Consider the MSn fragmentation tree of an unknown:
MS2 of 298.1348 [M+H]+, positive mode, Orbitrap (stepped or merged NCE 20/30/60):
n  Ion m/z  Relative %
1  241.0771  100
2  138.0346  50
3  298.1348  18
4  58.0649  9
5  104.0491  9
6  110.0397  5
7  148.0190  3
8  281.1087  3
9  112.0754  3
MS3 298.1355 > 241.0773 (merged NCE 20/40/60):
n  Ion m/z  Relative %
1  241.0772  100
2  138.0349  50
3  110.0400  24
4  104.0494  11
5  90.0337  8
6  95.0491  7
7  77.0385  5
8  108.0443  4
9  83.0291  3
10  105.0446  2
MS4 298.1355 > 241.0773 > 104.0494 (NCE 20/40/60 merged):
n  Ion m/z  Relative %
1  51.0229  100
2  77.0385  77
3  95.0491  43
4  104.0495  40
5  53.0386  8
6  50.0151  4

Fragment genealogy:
C17H17FN3O+ -(C3H7N)-> C14H10FN2O+
Molecular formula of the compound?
C17H16FN3O
Deduced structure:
CCC(N)c1nc2cccc(F)c2c(=O)n1-c1ccccc1
